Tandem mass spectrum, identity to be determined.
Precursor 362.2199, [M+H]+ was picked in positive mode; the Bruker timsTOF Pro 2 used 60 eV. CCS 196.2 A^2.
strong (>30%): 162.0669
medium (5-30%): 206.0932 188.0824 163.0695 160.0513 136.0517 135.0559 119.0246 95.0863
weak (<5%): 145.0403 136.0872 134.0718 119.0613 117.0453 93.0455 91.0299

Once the [M+H]+ adduct is accounted for, M = 362.2199 - 1.0073 = 361.2126 Da.
Mass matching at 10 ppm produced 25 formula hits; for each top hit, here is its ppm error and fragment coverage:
C18H27N5O3 +3.4 ppm, 100%
C16H24FN9 -3.5 ppm, 97%
C18H27F4N3 -4.1 ppm, 91%
C15H29ClFN7 -8.5 ppm, 94%
Note: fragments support C18H27N5O3 best. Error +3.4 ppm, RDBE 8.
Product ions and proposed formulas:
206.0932 C10H12N3O2+, loss of C8H16N2O
162.0669 C8H8N3O+, loss of C10H20N2O2
160.0513 C8H6N3O+, loss of C10H22N2O2
136.0517 C6H6N3O+, loss of C12H22N2O2
135.0559 C7H7N2O+, loss of C11H21N3O2
119.0246 C6H3N2O+, loss of C12H25N3O2
95.0863 C7H11+, loss of C11H17N5O3
All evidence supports C18H27N5O3 with the connectivity NC(=O)C1CCCCCC1NC(=O)Nc1ccc(N2CCOCC2)nc1.
